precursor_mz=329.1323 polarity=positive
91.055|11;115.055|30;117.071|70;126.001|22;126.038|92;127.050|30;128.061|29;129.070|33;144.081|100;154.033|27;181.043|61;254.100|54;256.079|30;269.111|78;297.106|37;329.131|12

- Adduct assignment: [M+H]+
- Which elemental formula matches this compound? C18H20N2O2S
- Which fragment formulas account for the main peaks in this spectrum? 269.111 C16H17N2S+, 181.043 C8H9N2OS+, 144.081 C10H10N+, 126.038 C6H8NS+, 117.071 C9H9+
- Name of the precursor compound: N-{1H,1aH,6H,6aH-cyclopropa[a]inden-1-yl}-2-(1-methoxyethyl)-4-methyl-1,3-thiazole-5-carboxamide
- Structure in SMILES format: O(C)C(C)c1nc(C)c(C(=O)NC2C3Cc4ccccc4C32)s1
- Instrument: Bruker timsTOF Pro 2
- Which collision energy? stepped 20/40/60 eV
- CCS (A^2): 181.4
